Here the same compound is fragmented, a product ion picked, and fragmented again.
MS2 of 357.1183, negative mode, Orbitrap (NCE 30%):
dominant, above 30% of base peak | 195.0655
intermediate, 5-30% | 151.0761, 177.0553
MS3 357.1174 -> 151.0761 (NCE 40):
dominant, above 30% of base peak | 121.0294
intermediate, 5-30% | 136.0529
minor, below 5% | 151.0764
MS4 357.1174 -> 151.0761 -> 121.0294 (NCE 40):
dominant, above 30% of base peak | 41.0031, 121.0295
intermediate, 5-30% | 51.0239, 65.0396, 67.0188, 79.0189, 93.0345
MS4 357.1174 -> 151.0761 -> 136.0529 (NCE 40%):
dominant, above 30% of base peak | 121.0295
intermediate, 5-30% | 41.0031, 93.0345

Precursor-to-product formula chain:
C16H21O9- -(C7H10O7)-> C9H11O2- -(C2H6)-> C7H5O2-
C16H21O9- -(C7H10O7)-> C9H11O2- -(CH3)-> C8H8O2-
Question: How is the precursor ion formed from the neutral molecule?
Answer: [M-H]-
Question: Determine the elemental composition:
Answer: C16H22O9
Question: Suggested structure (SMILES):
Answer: COc1ccc(CCC(=O)O)c(OC2OC(CO)C(O)C(O)C2O)c1
